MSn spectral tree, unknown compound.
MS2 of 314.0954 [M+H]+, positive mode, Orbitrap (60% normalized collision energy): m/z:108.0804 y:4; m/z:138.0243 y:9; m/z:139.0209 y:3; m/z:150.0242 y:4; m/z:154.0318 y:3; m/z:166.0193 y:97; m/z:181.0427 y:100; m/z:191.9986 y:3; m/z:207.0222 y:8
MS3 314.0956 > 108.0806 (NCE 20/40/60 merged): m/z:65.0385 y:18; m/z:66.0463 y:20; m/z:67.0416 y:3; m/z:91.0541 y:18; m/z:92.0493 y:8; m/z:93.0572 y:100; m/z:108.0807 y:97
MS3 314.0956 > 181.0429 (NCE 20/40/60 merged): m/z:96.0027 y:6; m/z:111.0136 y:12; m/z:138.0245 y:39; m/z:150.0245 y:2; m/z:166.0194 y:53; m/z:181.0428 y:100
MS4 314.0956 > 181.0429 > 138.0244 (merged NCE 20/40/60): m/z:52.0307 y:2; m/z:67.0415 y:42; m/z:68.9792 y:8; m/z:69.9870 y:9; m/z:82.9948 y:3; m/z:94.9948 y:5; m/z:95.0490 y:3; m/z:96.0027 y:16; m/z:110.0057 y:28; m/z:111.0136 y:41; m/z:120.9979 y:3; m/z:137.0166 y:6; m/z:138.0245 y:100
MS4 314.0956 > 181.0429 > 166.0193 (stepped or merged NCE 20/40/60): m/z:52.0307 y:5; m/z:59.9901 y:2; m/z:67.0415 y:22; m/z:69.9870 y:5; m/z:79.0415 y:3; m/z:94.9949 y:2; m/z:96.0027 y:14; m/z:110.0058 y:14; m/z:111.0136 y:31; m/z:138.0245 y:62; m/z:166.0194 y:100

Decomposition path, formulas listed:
C16H16N3O2S+ -(C9H6N2O2S)-> C7H10N+
C16H16N3O2S+ -(C8H7NO)-> C8H9N2OS+ -(C2H3O)-> C6H6N2S+
C16H16N3O2S+ -(C8H7NO)-> C8H9N2OS+ -(CH3)-> C7H6N2OS+
Question: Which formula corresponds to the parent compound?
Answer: C16H15N3O2S
Question: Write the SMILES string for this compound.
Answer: COc1ccc2nc(NC(=O)Nc3cccc(C)c3)sc2c1
